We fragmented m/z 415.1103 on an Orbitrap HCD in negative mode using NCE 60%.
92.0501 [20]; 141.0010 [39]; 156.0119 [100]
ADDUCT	[M+Cl]-
NEUTRAL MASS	380.1406
FORMULA	C18H24N2O5S
SMILES	C=CCC(C)NC(=O)C1CCN(S(=O)(=O)c2ccc(C(=O)O)cc2)CC1
